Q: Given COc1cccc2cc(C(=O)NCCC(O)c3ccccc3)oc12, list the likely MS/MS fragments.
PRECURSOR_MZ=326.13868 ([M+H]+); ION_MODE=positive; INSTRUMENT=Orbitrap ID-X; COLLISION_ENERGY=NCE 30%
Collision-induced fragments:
117.06941/62%
175.03862/100%
204.06526/10%
